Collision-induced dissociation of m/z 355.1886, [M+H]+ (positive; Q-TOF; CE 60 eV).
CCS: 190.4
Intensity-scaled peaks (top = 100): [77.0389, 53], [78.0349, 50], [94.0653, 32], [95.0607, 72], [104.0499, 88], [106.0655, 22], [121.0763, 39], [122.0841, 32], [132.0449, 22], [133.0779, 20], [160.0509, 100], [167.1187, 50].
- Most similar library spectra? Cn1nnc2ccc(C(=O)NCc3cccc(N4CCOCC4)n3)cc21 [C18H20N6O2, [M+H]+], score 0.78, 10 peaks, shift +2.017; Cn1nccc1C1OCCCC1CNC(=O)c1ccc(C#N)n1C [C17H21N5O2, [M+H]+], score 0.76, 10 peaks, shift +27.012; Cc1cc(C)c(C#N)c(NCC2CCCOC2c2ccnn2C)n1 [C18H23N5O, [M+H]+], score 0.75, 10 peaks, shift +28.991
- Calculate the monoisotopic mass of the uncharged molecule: 354.1804
- Formula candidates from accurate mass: C20H25F3O2 (+1.9 ppm), C18H22N6O2 (+2.5 ppm), C10H26N8O4S (+4.4 ppm), C16H32FO3PS (+5.5 ppm); 50 CHNOPSFCl formulas within 10 ppm
- Top-ranked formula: C18H22N6O2
- Ion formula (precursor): C18H23N6O2+
- Which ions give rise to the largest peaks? 160.0509 C8H6N3O+, 104.0499 C7H6N+, 95.0607 C5H7N2+, 78.0349 C5H4N+, 77.0389 C6H5+
- Diagnostic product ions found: 77.0389 = phenyl
- SMILES: Cn1nccc1C1OCCCC1CNC(=O)c1ccc2nnn(C)c2c1
